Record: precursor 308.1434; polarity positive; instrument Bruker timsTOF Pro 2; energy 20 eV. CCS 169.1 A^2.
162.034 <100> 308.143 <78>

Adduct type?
[M+H]+
Formula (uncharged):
C15H21N3O2S
What's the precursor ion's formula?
C15H22N3O2S+
Structure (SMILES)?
Cn1cnc(S(=O)(=O)NC(c2ccccc2)C(C)(C)C)c1
